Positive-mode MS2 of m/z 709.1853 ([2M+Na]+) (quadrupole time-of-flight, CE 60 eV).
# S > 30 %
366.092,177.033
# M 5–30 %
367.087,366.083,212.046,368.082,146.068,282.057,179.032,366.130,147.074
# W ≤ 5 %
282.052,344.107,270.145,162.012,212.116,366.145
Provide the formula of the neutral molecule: C17H17N3O3S
Assign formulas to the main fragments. 146.068 C6H9N3Na+
Present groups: phenol, thioether, benzene ring
Record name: 7-hydroxy-8-methyl-4-({[5-methyl-4-(prop-2-en-1-yl)-4H-1,2,4-triazol-3-yl]sulfanyl}methyl)-2H-chromen-2-one
Which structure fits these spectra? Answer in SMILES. C=CCn1c(C)nnc1SCc1cc(=O)oc2c(C)c(O)ccc12
